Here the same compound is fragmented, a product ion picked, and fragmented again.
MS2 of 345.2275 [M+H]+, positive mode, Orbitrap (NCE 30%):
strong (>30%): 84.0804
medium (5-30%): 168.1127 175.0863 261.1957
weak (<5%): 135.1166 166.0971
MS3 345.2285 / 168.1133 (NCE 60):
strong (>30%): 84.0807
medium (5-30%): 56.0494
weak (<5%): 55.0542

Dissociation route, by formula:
C19H29N4O2+, minus C11H15NO gives C8H14N3O+
{"formula": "C19H28N4O2", "smiles": "Cc1noc(C2CCCCN2C(=O)NC2CC3CC2C2CCCC32)n1"}
